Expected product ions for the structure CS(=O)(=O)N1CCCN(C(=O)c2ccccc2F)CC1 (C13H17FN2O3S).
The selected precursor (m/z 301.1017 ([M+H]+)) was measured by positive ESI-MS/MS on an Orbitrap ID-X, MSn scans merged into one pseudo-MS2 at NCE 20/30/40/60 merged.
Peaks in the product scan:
51.0229/2 <C4H3+>
74.0149/14 <C6H2+>
75.0228/83 <C6H3+>
95.0290/12 <C6H4F+>
113.0395/28
123.0238/100 <C7H4FO+>
123.0349/45
301.1019/27 <C13H18FN2O3S+>
